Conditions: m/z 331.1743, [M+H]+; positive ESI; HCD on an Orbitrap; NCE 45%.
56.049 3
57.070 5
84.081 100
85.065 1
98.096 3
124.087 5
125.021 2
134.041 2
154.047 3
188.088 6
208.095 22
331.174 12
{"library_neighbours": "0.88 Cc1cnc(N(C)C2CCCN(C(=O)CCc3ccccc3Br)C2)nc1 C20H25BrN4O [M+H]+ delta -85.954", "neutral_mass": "330.1667", "candidate_formulas": "C15H21F3N4O (+0.8 ppm), C10H19FN10O2 (-1.9 ppm), C15H29F3S2 (+2.3 ppm), C14H26ClF3N2O (-4.7 ppm); 23 CHNOPSFCl formulas within 5 ppm", "formula": "C15H21F3N4O", "precursor_ion": "C15H22F3N4O+", "fragments": "208.095 C9H13F3NO+, 188.088 C9H12F2NO+, 124.087 C6H10N3+, 84.081 C5H10N+, 57.070 C4H9+", "name": "4,4,4-trifluoro-1-{3-[methyl(5-methylpyrimidin-2-yl)amino]piperidin-1-yl}butan-1-one", "smiles": "Cc1cnc(N(C)C2CCCN(C(=O)CCC(F)(F)F)C2)nc1"}
